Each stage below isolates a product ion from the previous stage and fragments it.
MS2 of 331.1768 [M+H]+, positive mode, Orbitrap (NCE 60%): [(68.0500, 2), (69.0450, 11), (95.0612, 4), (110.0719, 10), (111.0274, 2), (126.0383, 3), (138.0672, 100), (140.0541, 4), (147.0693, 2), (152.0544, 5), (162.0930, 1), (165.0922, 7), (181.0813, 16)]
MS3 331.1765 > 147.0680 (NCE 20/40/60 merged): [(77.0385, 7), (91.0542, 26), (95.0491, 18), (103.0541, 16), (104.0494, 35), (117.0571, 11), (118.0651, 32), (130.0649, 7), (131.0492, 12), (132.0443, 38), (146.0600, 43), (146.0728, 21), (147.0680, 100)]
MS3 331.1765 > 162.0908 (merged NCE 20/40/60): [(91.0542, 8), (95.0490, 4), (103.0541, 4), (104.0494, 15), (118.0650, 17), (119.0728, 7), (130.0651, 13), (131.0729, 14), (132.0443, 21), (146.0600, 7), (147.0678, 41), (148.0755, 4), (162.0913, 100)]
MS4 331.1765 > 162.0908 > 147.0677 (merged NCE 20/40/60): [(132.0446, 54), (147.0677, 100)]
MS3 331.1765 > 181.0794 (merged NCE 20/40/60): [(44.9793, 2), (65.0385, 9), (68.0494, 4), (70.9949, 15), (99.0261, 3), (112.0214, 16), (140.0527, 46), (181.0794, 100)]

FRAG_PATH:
C17H23N4O3+ -(C8H14N3O2)-> C9H9NO+
C17H23N4O3+ -(C7H11N3O2)-> C10H12NO+ -(CH3)-> C9H9NO+
formula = C17H22N4O3
smiles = COc1cc2c(cc1OC)CN(C(=O)Nc1cc(C)nn1C)CC2
name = N-(1,3-dimethyl-1H-pyrazol-5-yl)-6,7-dimethoxy-1,2,3,4-tetrahydroisoquinoline-2-carboxamide
